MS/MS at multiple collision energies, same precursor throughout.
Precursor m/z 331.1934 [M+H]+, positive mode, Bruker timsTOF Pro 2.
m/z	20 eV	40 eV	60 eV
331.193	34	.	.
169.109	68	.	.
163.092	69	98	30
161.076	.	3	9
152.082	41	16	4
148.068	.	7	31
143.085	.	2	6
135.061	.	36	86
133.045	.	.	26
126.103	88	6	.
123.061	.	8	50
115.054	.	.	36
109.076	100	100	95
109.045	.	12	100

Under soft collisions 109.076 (C6H9N2+) leads; under hard collisions 109.045 (C7H6F+) leads.
{"formula": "C18H23FN4O", "smiles": "CC1CCc2c(F)cccc2C1NC(=O)NCCc1cnn(C)c1"}
